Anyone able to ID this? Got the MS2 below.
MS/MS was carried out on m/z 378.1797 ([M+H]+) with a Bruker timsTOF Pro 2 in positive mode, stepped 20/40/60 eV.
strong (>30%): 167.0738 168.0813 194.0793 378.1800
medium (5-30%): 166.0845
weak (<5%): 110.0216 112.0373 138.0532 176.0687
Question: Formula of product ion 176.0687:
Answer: C8H9F3N+
Question: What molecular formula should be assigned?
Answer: C20H22F3N3O
Question: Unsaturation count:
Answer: 10
Question: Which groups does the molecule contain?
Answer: amide; tertiary amine; benzene ring; pyridine; piperidine; trifluoromethyl
Question: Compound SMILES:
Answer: O=C(NC(c1ccccc1)c1ccccn1)C1CCN(CC(F)(F)F)CC1
